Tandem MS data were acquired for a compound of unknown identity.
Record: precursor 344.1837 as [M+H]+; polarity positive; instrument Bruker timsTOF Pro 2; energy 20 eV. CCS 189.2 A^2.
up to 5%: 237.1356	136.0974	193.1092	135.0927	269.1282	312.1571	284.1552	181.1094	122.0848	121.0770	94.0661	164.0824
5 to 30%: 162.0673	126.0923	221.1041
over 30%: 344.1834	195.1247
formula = C16H21N7O2
smiles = COC1CN(Cc2cc(-c3cnn(C)c3)no2)CC1c1cn(C)nn1
